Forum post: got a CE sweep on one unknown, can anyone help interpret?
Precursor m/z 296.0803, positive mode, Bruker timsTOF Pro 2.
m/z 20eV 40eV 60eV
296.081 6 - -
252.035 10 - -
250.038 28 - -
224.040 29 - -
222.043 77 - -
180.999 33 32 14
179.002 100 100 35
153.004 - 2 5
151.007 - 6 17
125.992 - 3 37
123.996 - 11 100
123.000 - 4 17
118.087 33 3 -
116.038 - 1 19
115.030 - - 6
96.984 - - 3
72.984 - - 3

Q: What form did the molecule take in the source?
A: [M+H]+
Q: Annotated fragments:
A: 250.038 C11H9ClN3O2+, 222.043 C10H9ClN3O+, 179.002 C8H4ClN2O+, 151.007 C7H4ClN2+, 118.087 C5H12NO2+
Q: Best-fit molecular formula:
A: C13H14ClN3O3
Q: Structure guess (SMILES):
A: CCOC(=O)CN(C)C(=O)c1n[nH]c2ccc(Cl)cc12
Q: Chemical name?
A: ethyl 2-[1-(5-chloro-1H-indazol-3-yl)-N-methylformamido]acetate
